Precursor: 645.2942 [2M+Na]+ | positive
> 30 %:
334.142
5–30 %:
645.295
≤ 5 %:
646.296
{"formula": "C19H21NO3", "instrument": "Bruker timsTOF Pro 2", "collision_energy": "20 eV", "ccs": "261.3"}
